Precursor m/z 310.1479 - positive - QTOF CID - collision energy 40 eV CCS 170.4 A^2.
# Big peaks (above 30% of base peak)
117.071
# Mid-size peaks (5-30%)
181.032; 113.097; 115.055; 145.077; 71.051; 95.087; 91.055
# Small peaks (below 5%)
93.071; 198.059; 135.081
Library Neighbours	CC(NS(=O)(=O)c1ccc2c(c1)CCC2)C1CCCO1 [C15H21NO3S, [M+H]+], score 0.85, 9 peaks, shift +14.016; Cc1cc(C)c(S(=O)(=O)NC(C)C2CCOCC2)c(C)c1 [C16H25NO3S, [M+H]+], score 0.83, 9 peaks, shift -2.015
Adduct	[M+H]+
Candidate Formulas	C6H19ClF3N9 (+0.7 ppm), C16H23NO3S (+2.5 ppm), C14H20FN5S (-5.6 ppm), C15H26Cl2FN (-6.5 ppm); 25 CHNOPSFCl formulas within 10 ppm
Formula	C16H23NO3S
Precursor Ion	C16H24NO3S+
Fragments	181.032 C9H9O2S+; 117.071 C9H9+; 113.097 C7H13O+
Smiles	CC(NS(=O)(=O)c1ccc2c(c1)CCC2)C1CCCOC1
